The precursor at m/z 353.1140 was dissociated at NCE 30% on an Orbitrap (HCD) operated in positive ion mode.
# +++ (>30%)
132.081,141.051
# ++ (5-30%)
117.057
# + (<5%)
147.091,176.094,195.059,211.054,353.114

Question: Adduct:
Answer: [M+H]+
Question: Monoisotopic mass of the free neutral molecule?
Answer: 352.1057
Question: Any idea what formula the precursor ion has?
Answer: C17H19F2N2O2S+
Question: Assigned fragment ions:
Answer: 141.051 C8H7F2+; 132.081 C9H10N+; 117.057 C8H7N+
Question: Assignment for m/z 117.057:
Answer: C8H7N+
Question: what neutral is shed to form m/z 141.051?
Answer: C9H12N2O2S
Question: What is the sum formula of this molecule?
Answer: C17H18F2N2O2S
Question: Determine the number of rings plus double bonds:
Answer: 9
Question: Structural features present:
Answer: sulfonamide; benzene ring; pyridine
Question: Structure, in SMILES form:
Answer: c1ccnc(C2(CNS(=O)(=O)Cc3ccc(C(F)F)cc3)CC2)c1
